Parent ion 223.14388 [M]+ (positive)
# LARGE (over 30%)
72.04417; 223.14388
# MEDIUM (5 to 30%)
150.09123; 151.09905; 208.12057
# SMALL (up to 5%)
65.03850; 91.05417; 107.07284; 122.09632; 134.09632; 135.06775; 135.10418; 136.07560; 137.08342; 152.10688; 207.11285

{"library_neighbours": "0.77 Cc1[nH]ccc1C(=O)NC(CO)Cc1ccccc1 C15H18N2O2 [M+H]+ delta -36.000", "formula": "C12H19N2O2+", "fragments": "208.12057 C11H16N2O2+, 151.09905 C9H13NO+, 150.09123 C9H12NO+, 135.10418 C9H13N+, 72.04417 C3H6NO+", "class": "Benzene and substituted derivatives / Phenoxy compounds", "name": "Neostigmine", "smiles": "CN(C)C(=O)Oc1cccc([N+](C)(C)C)c1", "instrument": "Orbitrap ID-X, MSn scans merged into one pseudo-MS2", "collision_energy": "merged NCE 20/40/45/60"}
